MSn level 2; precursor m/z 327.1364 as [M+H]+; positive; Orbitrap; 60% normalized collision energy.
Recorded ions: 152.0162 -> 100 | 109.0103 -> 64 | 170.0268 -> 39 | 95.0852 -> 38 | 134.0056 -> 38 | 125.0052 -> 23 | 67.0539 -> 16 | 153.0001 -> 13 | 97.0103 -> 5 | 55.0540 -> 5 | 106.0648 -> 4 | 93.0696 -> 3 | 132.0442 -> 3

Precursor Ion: C15H23N2O4S+
Fragments: 170.0268 C7H8NO2S+, 153.0001 C7H5O2S+, 152.0162 C7H6NOS+, 134.0056 C7H4NS+, 125.0052 C6H5OS+, 109.0103 C6H5S+, 95.0852 C7H11+, 67.0539 C5H7+
Formula: C15H22N2O4S
Rdbe: 6
Groups: amide; alcohol; sulfonamide; benzene ring
Smiles: NS(=O)(=O)c1ccccc1CNC(=O)C(O)C1CCCCC1
